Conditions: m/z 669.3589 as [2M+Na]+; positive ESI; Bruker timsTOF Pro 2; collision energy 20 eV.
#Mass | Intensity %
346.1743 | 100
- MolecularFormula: C16H25N3O4
- Fragmentation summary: 346.1743 C16H25N3NaO4+
